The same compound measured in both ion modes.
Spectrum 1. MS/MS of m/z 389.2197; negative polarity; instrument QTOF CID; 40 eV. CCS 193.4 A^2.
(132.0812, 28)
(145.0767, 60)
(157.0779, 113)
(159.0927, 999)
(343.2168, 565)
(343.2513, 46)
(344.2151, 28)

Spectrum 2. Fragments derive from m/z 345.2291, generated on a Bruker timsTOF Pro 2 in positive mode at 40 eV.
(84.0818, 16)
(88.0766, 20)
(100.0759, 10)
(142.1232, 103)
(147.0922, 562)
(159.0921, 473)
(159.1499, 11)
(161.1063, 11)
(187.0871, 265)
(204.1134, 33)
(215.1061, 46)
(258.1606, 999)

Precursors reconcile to 344.2215 from 389.2197 as [M+HCOO]-; 344.2218 from 345.2291 as [M+H]+.
{"formula": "C19H28N4O2", "fragments": "from the [M+H]+ precursor, 258.1606 C15H20N3O+; 187.0871 C11H11N2O+; 159.0921 C10H11N2+; 147.0922 C9H11N2+; 142.1232 C8H16NO+", "smiles": "Cc1cc2ncn(CC(=O)NCC(C)(C)N3CCOCC3)c2cc1C"}
